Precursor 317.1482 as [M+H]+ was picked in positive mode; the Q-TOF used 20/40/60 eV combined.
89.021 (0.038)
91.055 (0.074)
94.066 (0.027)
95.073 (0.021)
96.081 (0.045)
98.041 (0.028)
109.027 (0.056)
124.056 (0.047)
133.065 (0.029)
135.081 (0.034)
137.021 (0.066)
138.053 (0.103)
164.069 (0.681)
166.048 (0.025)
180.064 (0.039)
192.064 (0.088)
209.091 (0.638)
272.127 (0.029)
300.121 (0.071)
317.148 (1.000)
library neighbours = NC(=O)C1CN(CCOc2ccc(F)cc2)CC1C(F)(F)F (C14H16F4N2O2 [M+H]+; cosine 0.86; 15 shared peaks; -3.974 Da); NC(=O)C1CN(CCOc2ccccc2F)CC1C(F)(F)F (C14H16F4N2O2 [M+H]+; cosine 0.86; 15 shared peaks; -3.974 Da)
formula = C15H19F3N2O2
precursor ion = C15H20F3N2O2+
fragments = 300.121 C15H17F3NO2+, 209.091 C8H12F3N2O+, 192.064 C8H9F3NO+, 180.064 C7H9F3NO+, 164.069 C7H9F3N+, 138.053 C5H7F3N+, 137.021 C5H4F3O+, 109.027 C4H4F3+
neutral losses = H3N (ammonia) to 300.121
smiles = Cc1cccc(OCCN2CC(C(N)=O)C(C(F)(F)F)C2)c1
